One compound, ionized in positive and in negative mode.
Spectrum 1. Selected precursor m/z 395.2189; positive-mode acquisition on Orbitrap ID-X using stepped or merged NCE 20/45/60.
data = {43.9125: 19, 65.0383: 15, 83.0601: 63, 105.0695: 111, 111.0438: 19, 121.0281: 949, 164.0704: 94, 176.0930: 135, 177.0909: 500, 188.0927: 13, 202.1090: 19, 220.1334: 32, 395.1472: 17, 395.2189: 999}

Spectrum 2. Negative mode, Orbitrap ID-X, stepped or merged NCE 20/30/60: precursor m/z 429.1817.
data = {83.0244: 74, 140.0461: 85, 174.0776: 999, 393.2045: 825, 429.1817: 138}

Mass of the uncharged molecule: 394.2116 from 395.2189 as [M+H]+; 394.2123 from 429.1817 as [M+Cl]-.
What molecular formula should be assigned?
C21H26N6O2
Can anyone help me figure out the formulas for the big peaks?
from the [M+H]+ precursor, 177.0909 C11H13O2+; 176.0930 C8H10N5+; 164.0704 C9H10NO2+; 121.0281 C7H5O2+; 105.0695 C8H9+
Structure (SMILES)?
CCCCOc1ccc(C(=O)NCCNc2cc(-n3ccnc3C)ncn2)cc1
